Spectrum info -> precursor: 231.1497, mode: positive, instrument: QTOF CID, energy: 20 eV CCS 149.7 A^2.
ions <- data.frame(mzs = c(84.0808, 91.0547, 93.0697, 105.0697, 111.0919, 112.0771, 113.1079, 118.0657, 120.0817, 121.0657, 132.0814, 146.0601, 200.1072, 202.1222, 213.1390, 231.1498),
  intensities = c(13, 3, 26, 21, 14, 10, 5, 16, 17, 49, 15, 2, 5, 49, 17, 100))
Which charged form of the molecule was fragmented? [M+H-H2O]+. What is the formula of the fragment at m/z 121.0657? C8H9O+. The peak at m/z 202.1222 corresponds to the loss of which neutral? CH3N. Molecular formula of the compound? C14H20N2O2. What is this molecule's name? N-{[2-(hydroxymethyl)phenyl]methyl}piperidine-3-carboxamide. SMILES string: O=C(NCc1ccccc1CO)C1CCCNC1.
